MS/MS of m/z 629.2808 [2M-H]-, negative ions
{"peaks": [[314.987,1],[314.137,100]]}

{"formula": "C16H20F3NO2", "fragments": "314.137 C16H19F3NO2-", "instrument": "Bruker timsTOF Pro 2", "collision_energy": "40 eV", "ccs": "256.4"}
